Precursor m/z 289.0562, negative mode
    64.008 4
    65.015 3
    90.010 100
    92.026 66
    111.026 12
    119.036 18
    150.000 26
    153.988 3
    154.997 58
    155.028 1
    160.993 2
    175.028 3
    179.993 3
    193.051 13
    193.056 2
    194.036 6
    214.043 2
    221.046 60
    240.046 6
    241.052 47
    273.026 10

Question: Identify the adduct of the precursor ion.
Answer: [M-H]-
Question: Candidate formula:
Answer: C13H11FN4OS
Question: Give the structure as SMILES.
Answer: COc1ccc(CSc2ncc(C#N)c(N)n2)cc1F
Question: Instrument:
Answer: Bruker timsTOF Pro 2
Question: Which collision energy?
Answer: 40 eV
Question: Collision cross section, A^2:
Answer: 167.2
